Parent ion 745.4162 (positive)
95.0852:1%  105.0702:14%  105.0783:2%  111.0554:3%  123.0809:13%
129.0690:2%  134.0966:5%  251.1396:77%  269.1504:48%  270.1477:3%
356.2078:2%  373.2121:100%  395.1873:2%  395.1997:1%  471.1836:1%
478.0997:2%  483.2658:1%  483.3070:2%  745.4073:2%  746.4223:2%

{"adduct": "[2M+H]+", "formula": "C21H28N2O4", "fragments": "373.2121 C21H29N2O4+, 270.1477 C17H20NO2+, 269.1504 C13H21N2O4+, 251.1396 C13H19N2O3+, 134.0966 C9H12N+, 123.0809 C8H11O+, 111.0554 C5H7N2O+, 105.0702 C8H9+", "name": "2-[5-oxo-1-(1-phenylethyl)pyrrolidine-3-amido]cycloheptane-1-carboxylic acid", "smiles": "CC(c1ccccc1)N1CC(C(=O)NC2CCCCCC2C(=O)O)CC1=O", "instrument": "Bruker timsTOF Pro 2", "collision_energy": "stepped 20/40/60 eV", "ccs": "278.2"}
